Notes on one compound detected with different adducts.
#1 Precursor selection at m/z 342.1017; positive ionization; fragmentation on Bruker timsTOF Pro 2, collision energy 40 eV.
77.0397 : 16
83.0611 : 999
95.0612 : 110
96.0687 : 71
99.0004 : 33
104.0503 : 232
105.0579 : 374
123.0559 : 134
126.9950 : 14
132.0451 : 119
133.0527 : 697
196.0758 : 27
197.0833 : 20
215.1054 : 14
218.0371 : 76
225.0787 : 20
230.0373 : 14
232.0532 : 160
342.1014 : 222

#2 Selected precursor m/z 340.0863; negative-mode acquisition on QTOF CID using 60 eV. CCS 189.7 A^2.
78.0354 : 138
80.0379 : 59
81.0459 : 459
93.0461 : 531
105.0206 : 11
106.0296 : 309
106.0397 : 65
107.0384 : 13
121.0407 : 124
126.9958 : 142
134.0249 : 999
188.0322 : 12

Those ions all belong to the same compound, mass 341.0944 from 342.1017 as [M+H]+; 341.0936 from 340.0863 as [M-H]-.
MolecularFormula: C18H16ClN3O2
Assign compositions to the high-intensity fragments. from the [M-H]- precursor, 134.0249 C7H4NO2-, 126.9958 C6H4ClO-, 106.0296 C6H4NO-, 93.0461 C5H5N2-, 81.0459 C4H5N2-
Translate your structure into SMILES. Clc1ccccc1Oc1ccc(NC(=O)Cn2ccnc2C)cc1
Compound: N-[4-(2-chlorophenoxy)phenyl]-2-(2-methyl-1H-imidazol-1-yl)acetamide
